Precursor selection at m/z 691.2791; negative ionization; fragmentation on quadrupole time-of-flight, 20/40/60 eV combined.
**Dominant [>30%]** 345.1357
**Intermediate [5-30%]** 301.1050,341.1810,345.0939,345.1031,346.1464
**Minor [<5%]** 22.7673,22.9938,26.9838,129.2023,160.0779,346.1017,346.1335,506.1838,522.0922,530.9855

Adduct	[2M-H]-
Formula	C20H18N4O2
Fragments	345.1357 C20H17N4O2-, 160.0779 C10H10NO-
Smiles	CC1(C)C(=O)Nc2ccc(C(=O)Nc3ccc(-c4cc[nH]n4)cc3)cc21
